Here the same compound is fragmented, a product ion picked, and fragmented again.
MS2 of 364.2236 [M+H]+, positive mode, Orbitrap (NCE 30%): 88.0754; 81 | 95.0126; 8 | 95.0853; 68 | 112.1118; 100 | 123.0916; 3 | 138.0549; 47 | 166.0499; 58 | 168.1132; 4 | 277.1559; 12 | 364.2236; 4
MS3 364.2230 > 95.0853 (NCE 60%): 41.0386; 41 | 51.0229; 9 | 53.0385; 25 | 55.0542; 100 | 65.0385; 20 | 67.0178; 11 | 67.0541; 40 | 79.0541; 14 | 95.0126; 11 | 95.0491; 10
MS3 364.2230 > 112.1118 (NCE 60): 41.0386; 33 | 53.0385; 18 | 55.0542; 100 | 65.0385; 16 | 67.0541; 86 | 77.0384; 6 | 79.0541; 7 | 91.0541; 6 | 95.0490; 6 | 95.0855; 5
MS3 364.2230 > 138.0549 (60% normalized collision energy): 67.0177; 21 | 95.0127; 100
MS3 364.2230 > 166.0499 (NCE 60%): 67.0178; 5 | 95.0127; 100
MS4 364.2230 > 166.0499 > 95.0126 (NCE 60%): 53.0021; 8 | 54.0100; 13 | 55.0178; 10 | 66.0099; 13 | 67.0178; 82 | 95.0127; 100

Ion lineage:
C19H30N3O4+ -(C12H19N3O4)-> C7H11+
C19H30N3O4+ -(C12H16N2O4)-> C7H14N+
C19H30N3O4+ -(C12H22N2O2)-> C7H8NO2+
C19H30N3O4+ -(C11H22N2O)-> C8H8NO3+ -(C3H5NO)-> C5H3O2+
Neutral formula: C19H29N3O4. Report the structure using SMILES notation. CC(NC(=O)c1ccoc1)C(=O)NCC1(N2CCOCC2)CCCCC1.
